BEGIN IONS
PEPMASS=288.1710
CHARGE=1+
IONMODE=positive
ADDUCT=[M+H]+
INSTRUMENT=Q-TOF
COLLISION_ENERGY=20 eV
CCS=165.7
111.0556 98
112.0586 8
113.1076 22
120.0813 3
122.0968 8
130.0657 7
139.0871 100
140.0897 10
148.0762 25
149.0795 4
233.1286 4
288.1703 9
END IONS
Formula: C16H21N3O2
Smiles: CCc1ccccc1NC(=O)C(=O)N(CC)CC(C)C#N
